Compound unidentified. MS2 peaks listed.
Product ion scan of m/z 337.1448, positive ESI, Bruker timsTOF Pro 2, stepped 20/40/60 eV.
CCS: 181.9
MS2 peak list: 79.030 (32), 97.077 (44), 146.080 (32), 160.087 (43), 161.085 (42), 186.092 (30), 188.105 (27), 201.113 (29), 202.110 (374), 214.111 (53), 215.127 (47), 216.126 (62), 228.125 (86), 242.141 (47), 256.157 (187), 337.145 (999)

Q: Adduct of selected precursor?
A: [M+H]+
Q: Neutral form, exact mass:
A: 336.1368
Q: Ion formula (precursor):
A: C14H21N6O2S+
Q: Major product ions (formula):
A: 256.157 C14H18N5+; 242.141 C13H16N5+; 228.125 C12H14N5+; 216.126 C11H14N5+; 202.110 C10H12N5+
Q: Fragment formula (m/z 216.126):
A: C11H14N5+
Q: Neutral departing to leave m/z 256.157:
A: H3NO2S
Q: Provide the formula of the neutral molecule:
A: C14H20N6O2S
Q: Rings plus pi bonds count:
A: 8
Q: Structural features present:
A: aniline nitrogen, sulfonamide, piperidine, pyrazole
Q: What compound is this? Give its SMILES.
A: Cc1cc(C)n(-c2ccc(N3CCC(S(N)(=O)=O)CC3)nn2)n1
